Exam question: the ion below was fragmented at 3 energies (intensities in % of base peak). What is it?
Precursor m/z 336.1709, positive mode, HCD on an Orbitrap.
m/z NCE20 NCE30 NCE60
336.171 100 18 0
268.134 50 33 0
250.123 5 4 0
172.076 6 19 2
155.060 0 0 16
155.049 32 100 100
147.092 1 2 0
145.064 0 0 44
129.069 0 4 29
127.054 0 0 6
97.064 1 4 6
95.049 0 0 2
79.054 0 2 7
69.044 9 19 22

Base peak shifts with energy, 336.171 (C20H22N3O2+) first, then 155.049 (C11H7O+) at the top of the ramp.
Q: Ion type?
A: [M+H]+
Q: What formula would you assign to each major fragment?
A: 268.134 C17H18NO2+, 172.076 C11H10NO+, 155.049 C11H7O+, 129.069 C10H9+, 69.044 C3H5N2+
Q: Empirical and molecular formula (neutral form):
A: C20H21N3O2
Q: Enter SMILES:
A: O=C(NC1CC(Cn2ccnc2)CC1O)c1ccc2ccccc2c1
